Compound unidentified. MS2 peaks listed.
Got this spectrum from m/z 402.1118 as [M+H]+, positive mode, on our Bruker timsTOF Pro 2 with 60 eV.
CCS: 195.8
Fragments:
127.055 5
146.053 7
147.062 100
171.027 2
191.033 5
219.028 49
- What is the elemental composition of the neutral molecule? C20H20FN3OS2
- Identify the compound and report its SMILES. c1nc(N2CCN(C(=O)c3cc(C)c(-c4ccc(F)cc4)s3)CC2)sc1C
